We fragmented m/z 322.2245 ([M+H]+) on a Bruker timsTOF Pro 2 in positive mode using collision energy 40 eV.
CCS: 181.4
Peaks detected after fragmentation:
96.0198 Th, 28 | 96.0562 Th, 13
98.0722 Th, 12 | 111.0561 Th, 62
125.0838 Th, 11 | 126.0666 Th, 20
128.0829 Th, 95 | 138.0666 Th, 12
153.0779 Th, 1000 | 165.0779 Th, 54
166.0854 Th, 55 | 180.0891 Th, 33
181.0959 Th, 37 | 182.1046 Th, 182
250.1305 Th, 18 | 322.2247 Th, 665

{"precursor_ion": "C16H28N5O2+", "fragments": "182.1046 C7H12N5O+, 180.0891 C7H10N5O+, 165.0779 C7H9N4O+, 153.0779 C6H9N4O+", "formula": "C16H27N5O2", "smiles": "CCCCC(CC)CC(=O)NCc1nnc2n1CCN(C)C2=O", "name": "3-ethyl-N-({7-methyl-8-oxo-5H,6H,7H,8H-[1,2,4]triazolo[4,3-a]pyrazin-3-yl}methyl)heptanamide"}
